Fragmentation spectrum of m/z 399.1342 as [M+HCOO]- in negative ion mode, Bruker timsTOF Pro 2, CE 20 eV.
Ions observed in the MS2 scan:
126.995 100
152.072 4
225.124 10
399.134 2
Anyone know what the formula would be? C17H23ClN2O4. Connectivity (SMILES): C(CC(=O)N1CCCC(O)(CC(=O)NC)C1)Oc1ccccc1Cl. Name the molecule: 2-{1-[3-(2-chlorophenoxy)propanoyl]-3-hydroxypiperidin-3-yl}-N-methylacetamide.
